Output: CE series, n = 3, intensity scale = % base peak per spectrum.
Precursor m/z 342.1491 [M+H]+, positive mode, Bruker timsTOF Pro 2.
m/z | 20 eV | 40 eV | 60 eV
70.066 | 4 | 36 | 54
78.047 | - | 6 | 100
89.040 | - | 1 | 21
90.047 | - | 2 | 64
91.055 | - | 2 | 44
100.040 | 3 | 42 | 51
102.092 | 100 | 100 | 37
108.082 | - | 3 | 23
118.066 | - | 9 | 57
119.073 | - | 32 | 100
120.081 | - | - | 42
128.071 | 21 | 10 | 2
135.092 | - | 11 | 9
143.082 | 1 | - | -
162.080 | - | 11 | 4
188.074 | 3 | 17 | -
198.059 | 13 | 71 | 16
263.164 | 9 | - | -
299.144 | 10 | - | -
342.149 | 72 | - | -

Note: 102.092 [C5H12NO+] is the top peak at low CE, replaced by 78.047 [C6H6+] once the energy is high.
Assign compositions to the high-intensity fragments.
198.059 C9H12NO2S+; 162.080 C9H10N2O+; 135.092 C8H11N2+; 128.071 C6H10NO2+; 120.081 C8H10N+; 119.073 C8H9N+; 118.066 C8H8N+; 108.082 C7H10N+
Identify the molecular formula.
C15H23N3O4S
Identity:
(3S)-3-methoxy-N-{[3-(N-methylmethanesulfonamido)phenyl]methyl}pyrrolidine-1-carboxamide
Can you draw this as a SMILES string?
O=S(C)(=O)N(C)c1cccc(CNC(=O)N2CCC(OC)C2)c1
